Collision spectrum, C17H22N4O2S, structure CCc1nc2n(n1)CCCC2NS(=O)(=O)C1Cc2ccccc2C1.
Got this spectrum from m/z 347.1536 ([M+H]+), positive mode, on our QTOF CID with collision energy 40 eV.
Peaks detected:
Ion at 68.050, int. 52 = C4H6N+; Ion at 83.061, int. 58; Ion at 91.055, int. 29 = C7H7+; Ion at 115.055, int. 81 = C9H7+; Ion at 117.071, int. 426 = C9H9+; Ion at 140.029, int. 21; Ion at 150.103, int. 999 = C8H12N3+; Ion at 213.081, int. 97 = C8H13N4OS+
Ion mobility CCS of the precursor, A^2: 178.0
